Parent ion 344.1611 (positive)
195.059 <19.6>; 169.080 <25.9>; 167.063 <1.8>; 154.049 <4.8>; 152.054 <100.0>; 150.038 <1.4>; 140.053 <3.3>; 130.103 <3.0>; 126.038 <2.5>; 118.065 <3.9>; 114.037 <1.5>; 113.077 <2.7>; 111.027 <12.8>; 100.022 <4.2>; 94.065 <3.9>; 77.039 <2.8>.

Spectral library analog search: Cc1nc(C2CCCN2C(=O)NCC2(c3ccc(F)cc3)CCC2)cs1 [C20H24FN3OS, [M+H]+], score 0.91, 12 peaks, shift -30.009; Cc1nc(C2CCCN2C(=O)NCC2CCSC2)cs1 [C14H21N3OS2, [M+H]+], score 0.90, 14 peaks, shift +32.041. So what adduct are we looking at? [M+H]+. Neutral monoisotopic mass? 343.1530. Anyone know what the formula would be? C16H23F2N3OS. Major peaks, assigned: 195.059 C9H11N2OS+; 111.027 C6H7S+; 100.022 C4H6NS+; 94.065 C6H8N+. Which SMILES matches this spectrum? Cc1nc(C2CCCN2C(=O)NCC2CCC(F)(F)CC2)cs1. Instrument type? Bruker timsTOF Pro 2. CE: 40 eV. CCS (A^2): 181.9.
